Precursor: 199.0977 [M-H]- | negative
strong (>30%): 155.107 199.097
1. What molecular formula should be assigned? C10H16O4
2. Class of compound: Organic acids and derivatives / Carboxylic acids and derivatives
3. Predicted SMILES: CC1(C(=O)O)CCC(C(=O)O)C1(C)C
4. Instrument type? Orbitrap ID-X
5. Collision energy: stepped or merged NCE 20/45/60
